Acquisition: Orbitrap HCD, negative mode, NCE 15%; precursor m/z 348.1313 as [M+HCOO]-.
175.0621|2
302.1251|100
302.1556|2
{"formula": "C14H17N5O3", "fragments": "302.1251 C14H16N5O3-", "neutral_losses": "CH2O2 (formic acid from the adduct) to 302.1251", "smiles": "CCC(=O)NC(C)C(=O)Nc1cccc(-c2n[nH]c(=O)[nH]2)c1"}
